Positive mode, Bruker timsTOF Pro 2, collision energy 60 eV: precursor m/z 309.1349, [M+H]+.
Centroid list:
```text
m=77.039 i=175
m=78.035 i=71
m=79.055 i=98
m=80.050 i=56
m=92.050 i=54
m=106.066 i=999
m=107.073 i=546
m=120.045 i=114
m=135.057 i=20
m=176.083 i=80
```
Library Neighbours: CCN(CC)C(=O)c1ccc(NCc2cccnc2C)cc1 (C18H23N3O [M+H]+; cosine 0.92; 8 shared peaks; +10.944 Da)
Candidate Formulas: C8H18FN8O2P (+0.6 ppm), C17H16N4O2 (+1.0 ppm), C13H21FO7 (+1.6 ppm), C11H20F4O5 (+9.5 ppm); 36 CHNOPSFCl formulas within 10 ppm
Formula: C17H16N4O2
Fragments: 176.083 C9H10N3O+, 120.045 C7H6NO+, 107.073 C7H9N+, 106.066 C7H8N+, 92.050 C6H6N+, 79.055 C6H7+, 77.039 C6H5+
Name: 4-(1-methyl-1H-1,2,4-triazol-3-yl)phenyl 2,6-dimethylpyridine-3-carboxylate
Smiles: Cc1ccc(C(=O)Oc2ccc(-c3ncn(C)n3)cc2)c(C)n1
